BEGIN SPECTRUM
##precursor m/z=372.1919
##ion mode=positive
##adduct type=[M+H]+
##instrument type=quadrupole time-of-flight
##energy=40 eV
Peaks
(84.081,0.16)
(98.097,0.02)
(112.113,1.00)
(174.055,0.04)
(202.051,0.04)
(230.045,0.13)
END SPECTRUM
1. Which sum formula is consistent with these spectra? C20H25N3O4
2. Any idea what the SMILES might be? CCN1CCCC1CN(C)C(=O)c1ncoc1-c1ccc2c(c1)OCCO2
